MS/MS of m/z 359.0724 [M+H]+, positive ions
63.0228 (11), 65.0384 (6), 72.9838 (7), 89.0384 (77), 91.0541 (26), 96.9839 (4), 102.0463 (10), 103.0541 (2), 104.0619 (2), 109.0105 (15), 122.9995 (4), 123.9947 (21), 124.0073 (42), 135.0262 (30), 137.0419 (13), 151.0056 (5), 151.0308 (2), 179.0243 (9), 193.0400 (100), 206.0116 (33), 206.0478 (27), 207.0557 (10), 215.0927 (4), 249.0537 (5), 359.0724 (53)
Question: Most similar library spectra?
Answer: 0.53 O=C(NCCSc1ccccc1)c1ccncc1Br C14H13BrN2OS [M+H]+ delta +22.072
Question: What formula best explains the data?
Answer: C17H15ClN4OS
Question: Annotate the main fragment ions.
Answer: 206.0116 C9H5ClN3O+; 137.0419 C8H9S+; 135.0262 C8H7S+; 123.9947 C6H3ClN+; 109.0105 C6H5S+
Question: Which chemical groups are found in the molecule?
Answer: amide; thioether; benzene ring; aryl chloride
Question: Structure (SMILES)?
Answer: O=C(NCCSc1ccccc1)c1cc(-n2cnnc2)ccc1Cl
Question: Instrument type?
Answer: Orbitrap ID-X, MSn scans merged into one pseudo-MS2
Question: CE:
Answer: NCE 20/40/45/60 merged
